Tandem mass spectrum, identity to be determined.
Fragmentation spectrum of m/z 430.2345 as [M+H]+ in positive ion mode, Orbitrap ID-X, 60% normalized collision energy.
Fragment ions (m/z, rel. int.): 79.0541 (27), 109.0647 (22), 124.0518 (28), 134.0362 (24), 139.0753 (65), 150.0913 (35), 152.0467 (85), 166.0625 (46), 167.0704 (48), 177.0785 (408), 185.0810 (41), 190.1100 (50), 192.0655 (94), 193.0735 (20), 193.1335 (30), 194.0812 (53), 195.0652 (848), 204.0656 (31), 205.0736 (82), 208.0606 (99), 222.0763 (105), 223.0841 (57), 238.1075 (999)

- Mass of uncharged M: 429.2264
- What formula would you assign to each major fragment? 238.1075 C12H16NO4+, 195.0652 C10H11O4+, 177.0785 C10H11NO2+
- From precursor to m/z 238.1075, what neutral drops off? C11H16N2O
- Formula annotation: C23H31N3O5
- RDB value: 10
- In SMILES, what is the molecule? COc1ccccc1N1CCN(CCNC(=O)c2cc(OC)c(OC)c(OC)c2)CC1
